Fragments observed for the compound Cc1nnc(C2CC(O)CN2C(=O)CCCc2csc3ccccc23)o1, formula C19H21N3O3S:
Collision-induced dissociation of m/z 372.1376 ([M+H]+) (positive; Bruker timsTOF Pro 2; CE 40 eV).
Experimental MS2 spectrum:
86.061/100 [C4H8NO+]
203.053/99 [C12H11OS+]
147.027/56 [C9H7S+]
175.058/46 [C11H11S+]
185.042/33 [C12H9S+]
68.050/21 [C4H6N+]
85.040/11 [C3H5N2O+]
161.041/8 [C10H9S+]
